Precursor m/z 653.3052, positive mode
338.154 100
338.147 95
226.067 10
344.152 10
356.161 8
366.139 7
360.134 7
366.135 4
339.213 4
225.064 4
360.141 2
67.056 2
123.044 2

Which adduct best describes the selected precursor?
[2M+Na]+
What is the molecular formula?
C17H21N3O3
Identify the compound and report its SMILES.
N(C(=O)c1ccc(Cn2cccn2)cc1)C(C(=O)O)C(C)CC
MS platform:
Bruker timsTOF Pro 2
Collision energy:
40 eV
CCS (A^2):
253.2
